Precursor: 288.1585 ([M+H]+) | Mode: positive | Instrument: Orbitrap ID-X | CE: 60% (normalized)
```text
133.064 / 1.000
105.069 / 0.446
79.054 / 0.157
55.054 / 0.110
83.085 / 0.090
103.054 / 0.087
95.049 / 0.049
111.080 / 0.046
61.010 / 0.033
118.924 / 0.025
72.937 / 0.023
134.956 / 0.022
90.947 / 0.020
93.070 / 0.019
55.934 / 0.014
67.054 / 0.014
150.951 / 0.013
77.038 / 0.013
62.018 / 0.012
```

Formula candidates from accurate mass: C7H19F2N7O3 (-1.8 ppm), C15H23F2NS (-2.5 ppm), C17H21NO3 (-3.2 ppm), C8H23FN5O3P (-3.6 ppm); 9 CHNOPSFCl formulas within 5 ppm. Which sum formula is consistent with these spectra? C17H21NO3. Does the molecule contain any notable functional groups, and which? amide, benzene ring. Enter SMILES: O=C(NCc1cccc2c1OCC2)C12CCCC1OCC2.
